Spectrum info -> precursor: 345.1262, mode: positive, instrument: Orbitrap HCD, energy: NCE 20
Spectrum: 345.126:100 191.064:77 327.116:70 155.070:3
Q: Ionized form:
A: [M+H]+
Q: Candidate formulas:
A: C12H21N6O2PS (+1.4 ppm), C18H20N2O3S (-1.6 ppm), C11H26ClN4O2PS (-3.9 ppm); 42 CHNOPSFCl formulas within 5 ppm
Q: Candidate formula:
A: C18H20N2O3S
Q: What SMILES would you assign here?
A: Cc1ccc(-c2csc(NC(=O)C3CCCCC3C(=O)O)n2)cc1
